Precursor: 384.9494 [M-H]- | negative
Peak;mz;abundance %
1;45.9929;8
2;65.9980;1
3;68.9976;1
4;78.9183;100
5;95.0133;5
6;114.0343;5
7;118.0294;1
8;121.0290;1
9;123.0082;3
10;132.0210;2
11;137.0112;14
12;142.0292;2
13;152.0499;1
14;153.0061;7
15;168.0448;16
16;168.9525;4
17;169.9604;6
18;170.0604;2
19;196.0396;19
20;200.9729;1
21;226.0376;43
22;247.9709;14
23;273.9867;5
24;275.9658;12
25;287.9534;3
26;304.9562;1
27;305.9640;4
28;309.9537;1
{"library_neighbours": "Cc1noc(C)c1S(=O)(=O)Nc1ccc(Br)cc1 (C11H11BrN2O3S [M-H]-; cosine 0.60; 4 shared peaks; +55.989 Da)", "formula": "C13H11BrN2O5S", "diagnostic_ions": "78.9183 = bromide", "smiles": "COc1ccc(S(=O)(=O)Nc2ccc(Br)cc2)cc1[N+](=O)[O-]", "instrument": "Orbitrap ID-X", "collision_energy": "NCE 60%"}
